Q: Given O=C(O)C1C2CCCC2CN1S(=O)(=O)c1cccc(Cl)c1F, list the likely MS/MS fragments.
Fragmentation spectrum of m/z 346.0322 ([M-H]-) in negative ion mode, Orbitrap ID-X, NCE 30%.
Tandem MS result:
[64.970] 2 "HO2S-" | [126.996] 23 | [128.991] 70 "C6H3ClF-" | [152.072] 26 "C8H10NO2-" | [172.981] 2 | [190.958] 100
